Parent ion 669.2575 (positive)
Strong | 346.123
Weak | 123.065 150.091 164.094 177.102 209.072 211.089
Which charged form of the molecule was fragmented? [2M+Na]+
MolecularFormula: C12H25N3O3S2
Proposed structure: O=S(=O)(N(C)C(C)C)N1CSCC1C(=O)N(C)C(C)C
Instrument: Bruker timsTOF Pro 2
Energy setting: 60 eV
Collision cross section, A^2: 247.7
